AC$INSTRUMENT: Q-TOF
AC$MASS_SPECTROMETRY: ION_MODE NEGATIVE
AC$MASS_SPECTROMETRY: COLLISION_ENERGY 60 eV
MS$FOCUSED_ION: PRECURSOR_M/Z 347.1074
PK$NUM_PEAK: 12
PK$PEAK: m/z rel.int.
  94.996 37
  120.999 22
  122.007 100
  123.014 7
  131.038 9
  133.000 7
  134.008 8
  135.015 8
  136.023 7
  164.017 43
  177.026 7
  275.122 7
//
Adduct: [M-H]-
Neutral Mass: 348.1144
Precursor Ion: C17H19N2O4S-
Fragments: 164.017 C8H6NOS-; 135.015 C7H5NS-; 131.038 C8H5NO-; 122.007 C6H4NS-; 120.999 C6H3NS-
Formula: C17H20N2O4S
Smiles: C1CCC(CCC(=O)O)N(C(=O)c2ccc3c(c2)NC(=O)CS3)C1
Name: 3-[1-(3-oxo-3,4-dihydro-2H-1,4-benzothiazine-6-carbonyl)piperidin-2-yl]propanoic acid
